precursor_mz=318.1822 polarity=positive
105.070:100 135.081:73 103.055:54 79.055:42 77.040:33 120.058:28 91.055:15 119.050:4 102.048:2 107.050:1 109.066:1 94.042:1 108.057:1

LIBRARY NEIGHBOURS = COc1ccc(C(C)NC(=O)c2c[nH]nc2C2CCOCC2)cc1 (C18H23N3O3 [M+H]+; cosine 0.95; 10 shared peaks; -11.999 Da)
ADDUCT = [M+H]+
NEUTRAL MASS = 317.1739
FORMULA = C17H23N3O3
FRAGMENTS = 135.081 C9H11O+, 119.050 C8H7O+, 105.070 C8H9+, 103.055 C8H7+, 91.055 C7H7+, 79.055 C6H7+, 77.040 C6H5+
DIAGNOSTIC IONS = 91.055 = benzyl/tropylium, 77.040 = phenyl
SMILES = COc1ccc(CCN2CCOC(C)C2c2nc(C)no2)cc1
INSTRUMENT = Bruker timsTOF Pro 2
COLLISION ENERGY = 60 eV
CCS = 170.3
